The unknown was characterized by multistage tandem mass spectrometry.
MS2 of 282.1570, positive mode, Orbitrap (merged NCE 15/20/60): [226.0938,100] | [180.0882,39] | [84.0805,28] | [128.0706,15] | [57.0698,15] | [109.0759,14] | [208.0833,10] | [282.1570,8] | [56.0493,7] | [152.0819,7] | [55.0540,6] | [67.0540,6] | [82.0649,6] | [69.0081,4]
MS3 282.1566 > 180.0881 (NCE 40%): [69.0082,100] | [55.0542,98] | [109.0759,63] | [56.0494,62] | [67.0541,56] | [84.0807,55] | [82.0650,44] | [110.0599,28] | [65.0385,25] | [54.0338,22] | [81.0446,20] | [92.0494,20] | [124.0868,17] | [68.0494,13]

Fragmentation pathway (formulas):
C12H20N5O3+ -(C5H10O2)-> C7H10N5O+
Adduct	[M+H]+
Formula	C12H19N5O3
Smiles	CC(C)(C)n1nnc(C(=O)N2CCCCC2C(=O)O)n1
